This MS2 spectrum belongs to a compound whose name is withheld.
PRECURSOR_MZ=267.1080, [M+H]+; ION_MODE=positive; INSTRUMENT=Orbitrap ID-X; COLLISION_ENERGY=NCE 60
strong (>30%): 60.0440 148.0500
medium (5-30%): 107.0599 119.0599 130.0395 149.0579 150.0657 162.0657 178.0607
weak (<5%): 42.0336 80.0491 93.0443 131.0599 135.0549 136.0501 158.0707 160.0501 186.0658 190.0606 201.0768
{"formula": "C11H14N4O4", "class": "Pyrrolopyrimidines", "groups": "alcohol; secondary amine; pyrrolidine; pyrimidine", "smiles": "O=c1nc[nH]c2c(C3NC(CO)C(O)C3O)c[nH]c12", "name": "Forodesine"}
